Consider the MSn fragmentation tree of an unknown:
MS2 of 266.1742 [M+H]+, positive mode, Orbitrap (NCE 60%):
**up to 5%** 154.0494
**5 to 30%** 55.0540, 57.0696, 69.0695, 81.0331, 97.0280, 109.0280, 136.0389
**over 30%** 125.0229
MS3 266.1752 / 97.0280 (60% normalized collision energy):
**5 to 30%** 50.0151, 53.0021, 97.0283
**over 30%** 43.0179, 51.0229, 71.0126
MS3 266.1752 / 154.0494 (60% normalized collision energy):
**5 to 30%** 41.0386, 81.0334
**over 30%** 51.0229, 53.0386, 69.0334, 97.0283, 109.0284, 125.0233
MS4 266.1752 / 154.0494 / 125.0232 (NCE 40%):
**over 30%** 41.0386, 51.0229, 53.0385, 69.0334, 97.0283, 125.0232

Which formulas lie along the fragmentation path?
C15H24NO3+, minus C10H19NO gives C5H5O2+
C15H24NO3+, minus C8H16 gives C7H8NO3+, minus CH3N gives C6H5O3+
Question: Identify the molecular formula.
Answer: C15H23NO3
Question: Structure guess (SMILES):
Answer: CC(C)(C)CC1CCCN1Cc1ccoc1C(=O)O
